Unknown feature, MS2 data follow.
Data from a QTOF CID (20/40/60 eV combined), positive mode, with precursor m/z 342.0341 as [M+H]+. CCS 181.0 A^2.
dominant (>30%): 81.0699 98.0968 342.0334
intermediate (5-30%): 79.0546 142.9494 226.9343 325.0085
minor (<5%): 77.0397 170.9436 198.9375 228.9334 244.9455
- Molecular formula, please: C14H16BrNO4
- Does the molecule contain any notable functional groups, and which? carboxylic acid, amide, alcohol, benzene ring, aryl bromide
- Structure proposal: C1(CNC(=O)c2cc(Br)cc(C(=O)O)c2)CCCC1O
